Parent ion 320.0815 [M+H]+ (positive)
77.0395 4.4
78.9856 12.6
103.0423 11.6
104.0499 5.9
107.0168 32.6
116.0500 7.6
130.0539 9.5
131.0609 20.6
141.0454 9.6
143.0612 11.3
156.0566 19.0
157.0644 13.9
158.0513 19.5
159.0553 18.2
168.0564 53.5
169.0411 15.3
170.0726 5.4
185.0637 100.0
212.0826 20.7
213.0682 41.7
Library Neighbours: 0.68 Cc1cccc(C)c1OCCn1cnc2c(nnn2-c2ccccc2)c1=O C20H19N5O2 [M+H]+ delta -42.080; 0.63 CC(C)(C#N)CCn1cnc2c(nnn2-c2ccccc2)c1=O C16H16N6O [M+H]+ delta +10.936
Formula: C13H13N5O3S
Fragments: 107.0168 C3H7O2S+, 78.9856 CH3O2S+, 77.0395 C6H5+
Smiles: CS(=O)(=O)CCn1cnc2c(nnn2-c2ccccc2)c1=O
Instrument: Bruker timsTOF Pro 2
Collision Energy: 40 eV
Ccs: 169.0
